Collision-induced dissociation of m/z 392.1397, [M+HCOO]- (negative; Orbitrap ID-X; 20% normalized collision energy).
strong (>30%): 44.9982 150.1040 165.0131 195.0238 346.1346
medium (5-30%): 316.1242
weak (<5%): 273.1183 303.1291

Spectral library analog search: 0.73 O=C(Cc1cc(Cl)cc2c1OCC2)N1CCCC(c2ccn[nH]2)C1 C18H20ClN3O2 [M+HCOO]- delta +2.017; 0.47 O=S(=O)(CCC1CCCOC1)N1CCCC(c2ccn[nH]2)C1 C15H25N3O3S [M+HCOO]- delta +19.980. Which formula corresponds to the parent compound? C16H21N5O2S. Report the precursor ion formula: C17H22N5O4S-. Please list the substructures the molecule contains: urea, pyridine, thiazole. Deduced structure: Cc1ccc(NC(=O)NCc2nc3c(s2)COCC3)c(N(C)C)n1.
